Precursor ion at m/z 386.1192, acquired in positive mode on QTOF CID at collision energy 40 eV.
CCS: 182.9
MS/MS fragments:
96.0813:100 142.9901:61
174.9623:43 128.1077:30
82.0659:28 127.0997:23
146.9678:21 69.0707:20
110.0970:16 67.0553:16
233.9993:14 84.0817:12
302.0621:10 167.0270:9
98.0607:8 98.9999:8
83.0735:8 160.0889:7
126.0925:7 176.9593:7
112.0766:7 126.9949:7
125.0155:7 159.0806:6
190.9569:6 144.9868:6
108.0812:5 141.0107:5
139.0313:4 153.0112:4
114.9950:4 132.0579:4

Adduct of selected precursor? [M+H]+. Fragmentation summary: 174.9623 C6H4ClO2S+; 146.9678 C5H4ClOS+; 128.1077 C7H14NO+; 127.0997 C7H13NO+; 110.0970 C7H12N+; 96.0813 C6H10N+; 82.0659 C5H8N+; 69.0707 C5H9+. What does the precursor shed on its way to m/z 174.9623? C12H21NO2. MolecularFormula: C18H24ClNO4S. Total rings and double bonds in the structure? 7. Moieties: sulfonamide; benzene ring; aryl chloride. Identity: 8-[5-chloro-2-(2-cyclopropylethoxy)benzenesulfonyl]-5-oxa-8-azaspiro[2.6]nonane. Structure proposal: O1CCN(S(=O)(=O)c2cc(Cl)ccc2OCCC2CC2)CC2(CC2)C1.
